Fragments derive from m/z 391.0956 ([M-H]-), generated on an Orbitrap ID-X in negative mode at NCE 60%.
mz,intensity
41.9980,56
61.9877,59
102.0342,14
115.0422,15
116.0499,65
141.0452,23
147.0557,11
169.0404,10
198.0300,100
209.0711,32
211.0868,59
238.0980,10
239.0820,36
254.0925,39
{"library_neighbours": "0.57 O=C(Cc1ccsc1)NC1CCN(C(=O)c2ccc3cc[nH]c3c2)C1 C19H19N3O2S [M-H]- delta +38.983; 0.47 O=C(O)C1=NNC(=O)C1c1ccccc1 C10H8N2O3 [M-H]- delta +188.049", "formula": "C21H17ClN4O2", "diagnostic_ions": "41.9980 = cyanate", "name": "4-{2-[3-(3-CHLOROPHENYL)-1,2,4-OXADIAZOL-5-YL]PYRROLIDINE-1-CARBONYL}-1H-INDOLE", "smiles": "O=C(c1cccc2[nH]ccc12)N1CCCC1c1nc(-c2cccc(Cl)c2)no1"}
